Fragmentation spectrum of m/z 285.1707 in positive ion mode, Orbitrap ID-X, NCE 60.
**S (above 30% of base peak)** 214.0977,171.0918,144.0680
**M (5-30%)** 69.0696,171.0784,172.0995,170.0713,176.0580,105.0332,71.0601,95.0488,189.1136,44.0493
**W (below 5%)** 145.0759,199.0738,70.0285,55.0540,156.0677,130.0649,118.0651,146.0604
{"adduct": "[M+H]+", "formula": "C16H20N4O", "smiles": "CC(NC(=O)N1CCCC1)c1ccc(-n2ccnc2)cc1"}
